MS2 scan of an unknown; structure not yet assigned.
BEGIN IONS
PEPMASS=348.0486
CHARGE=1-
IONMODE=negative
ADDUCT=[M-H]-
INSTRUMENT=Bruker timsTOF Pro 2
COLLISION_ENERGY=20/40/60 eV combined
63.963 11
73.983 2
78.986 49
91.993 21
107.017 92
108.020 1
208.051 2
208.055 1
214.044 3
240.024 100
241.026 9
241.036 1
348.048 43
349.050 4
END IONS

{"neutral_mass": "349.0555", "precursor_ion": "C15H14N3O3S2-", "fragments": "240.024 C12H6N3OS-; 214.044 C11H8N3S-; 107.017 C3H7O2S-; 78.986 CH3O2S-; 63.963 O2S-", "formula": "C15H15N3O3S2", "rdbe": "10", "groups": "amide; sulfone; benzene ring; imidazole; thiazole", "smiles": "CC(C(=O)Nc1ccc(-c2cn3ccsc3n2)cc1)S(C)(=O)=O"}
